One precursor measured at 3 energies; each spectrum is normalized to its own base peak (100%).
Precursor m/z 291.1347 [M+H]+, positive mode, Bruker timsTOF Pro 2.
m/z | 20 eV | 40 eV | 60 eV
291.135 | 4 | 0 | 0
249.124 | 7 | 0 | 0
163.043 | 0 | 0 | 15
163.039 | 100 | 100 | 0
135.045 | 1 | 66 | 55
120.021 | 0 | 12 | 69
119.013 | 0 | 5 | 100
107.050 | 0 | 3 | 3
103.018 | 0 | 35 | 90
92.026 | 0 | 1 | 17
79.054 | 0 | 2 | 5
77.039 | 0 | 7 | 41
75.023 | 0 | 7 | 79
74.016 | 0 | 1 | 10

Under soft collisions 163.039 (C9H7O3+) leads; under hard collisions 119.013 (C7H3O2+) leads.
Main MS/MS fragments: 163.043 C12H5N+, 163.039 C9H7O3+, 135.045 C8H7O2+, 120.021 C7H4O2+, 119.013 C7H3O2+, 103.018 C7H3O+, 92.026 C6H4O+, 77.039 C6H5+. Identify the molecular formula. C15H18N2O4. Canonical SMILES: COC(=O)c1ccc(C(=O)N2CCN(C(C)=O)CC2)cc1. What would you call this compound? methyl 4-(4-acetylpiperazine-1-carbonyl)benzoate.
